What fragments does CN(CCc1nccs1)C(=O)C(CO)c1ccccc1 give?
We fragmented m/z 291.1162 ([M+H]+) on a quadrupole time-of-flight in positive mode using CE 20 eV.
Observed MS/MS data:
112.022 100 C5H6NS+
180.102 47 C10H14NO2+
143.064 43 C6H11N2S+
162.092 38 C10H12NO+
100.022 26 C4H6NS+
291.117 26 C15H19N2O2S+
134.097 15 C9H12N+
273.106 14 C15H17N2OS+
CCS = 165.8
